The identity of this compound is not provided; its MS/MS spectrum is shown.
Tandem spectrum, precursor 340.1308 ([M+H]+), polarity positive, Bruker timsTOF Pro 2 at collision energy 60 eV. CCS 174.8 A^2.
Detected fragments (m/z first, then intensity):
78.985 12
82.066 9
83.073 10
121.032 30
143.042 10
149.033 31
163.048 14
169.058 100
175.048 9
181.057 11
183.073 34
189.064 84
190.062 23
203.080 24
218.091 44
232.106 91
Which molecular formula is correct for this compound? C13H20F3N3O2S
Annotated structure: CS(=O)(=O)CCCN1CCCC(c2cc(C(F)(F)F)[nH]n2)C1
